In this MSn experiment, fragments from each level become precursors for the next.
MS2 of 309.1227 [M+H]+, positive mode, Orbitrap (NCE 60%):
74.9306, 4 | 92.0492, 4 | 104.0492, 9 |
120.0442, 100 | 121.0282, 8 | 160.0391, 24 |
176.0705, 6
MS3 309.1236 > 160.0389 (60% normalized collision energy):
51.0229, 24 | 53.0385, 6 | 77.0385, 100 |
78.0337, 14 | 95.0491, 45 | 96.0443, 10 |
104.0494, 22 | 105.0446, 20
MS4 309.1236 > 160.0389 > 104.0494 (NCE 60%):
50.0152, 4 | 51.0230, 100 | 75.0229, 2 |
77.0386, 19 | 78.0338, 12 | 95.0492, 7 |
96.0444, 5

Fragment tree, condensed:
C18H17N2O3+ -(C9H11NO)-> C9H6NO2+ -(C2O2)-> C7H6N+
Based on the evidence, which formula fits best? C18H16N2O3
Top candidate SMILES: c1cc(-c2nc3c(C)cccc3c(=O)o2)ccc1NC(=O)CC
